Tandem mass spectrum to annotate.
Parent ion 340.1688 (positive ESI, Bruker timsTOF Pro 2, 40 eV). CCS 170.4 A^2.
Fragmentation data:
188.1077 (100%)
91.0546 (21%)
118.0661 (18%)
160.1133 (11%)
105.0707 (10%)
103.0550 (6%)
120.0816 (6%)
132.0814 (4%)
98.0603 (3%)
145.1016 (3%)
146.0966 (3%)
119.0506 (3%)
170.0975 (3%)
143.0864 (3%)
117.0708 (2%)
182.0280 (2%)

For [M+H]+ the neutral molecule weighs 340.1688 - 1.0073 = 339.1615.
There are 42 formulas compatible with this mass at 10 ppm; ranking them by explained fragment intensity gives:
C16H25N3O3S -0.4 ppm, 100%
C14H19F2N7O -1.2 ppm, 100%
C17H18FN7 +2.2 ppm, 99%
C24H21NO -2.3 ppm, 99%
C16H23ClFN5 -3.2 ppm, 99%
Coverage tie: C16H25N3O3S and C14H19F2N7O. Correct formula C16H25N3O3S, mass error -0.4 ppm, RDBE 6.
Explaining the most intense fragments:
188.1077 C12H14NO+, loss of C4H12N2O2S
160.1133 C11H14N+, loss of C5H12N2O3S
120.0816 C8H10N+, loss of C8H16N2O3S
118.0661 C8H8N+, loss of C8H18N2O3S
105.0707 C8H9+, loss of C8H17N3O3S
103.0550 C8H7+, loss of C8H19N3O3S
91.0546 C7H7+, loss of C9H19N3O3S; benzyl/tropylium
Explained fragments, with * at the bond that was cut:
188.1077 *Cc1ccc(CN2CCCC2=O)cc1
120.0816 *Cc1ccc(CN*)cc1
118.0661 *Cc1ccc(CN*)cc1
105.0707 *Cc1ccc(C*)cc1
Correct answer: CC(C)N(C)S(=O)(=O)NCc1ccc(CN2CCCC2=O)cc1 with formula C16H25N3O3S
